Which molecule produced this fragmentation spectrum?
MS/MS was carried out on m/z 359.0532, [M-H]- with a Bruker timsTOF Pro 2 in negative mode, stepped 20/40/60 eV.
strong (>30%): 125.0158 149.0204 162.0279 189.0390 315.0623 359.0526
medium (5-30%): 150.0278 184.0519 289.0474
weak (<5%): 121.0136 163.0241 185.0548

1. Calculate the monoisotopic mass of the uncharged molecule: 360.0601
2. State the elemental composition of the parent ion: C14H11ClF3N4O2-
3. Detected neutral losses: CO2 (carbon dioxide) to 315.0623
4. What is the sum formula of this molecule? C14H12ClF3N4O2
5. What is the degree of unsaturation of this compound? 9
6. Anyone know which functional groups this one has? carboxylic acid; tertiary amine; benzene ring; trifluoromethyl; aryl chloride
7. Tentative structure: O=C(O)c1cccc(Cl)c1CN1CCn2c(nnc2C(F)(F)F)C1
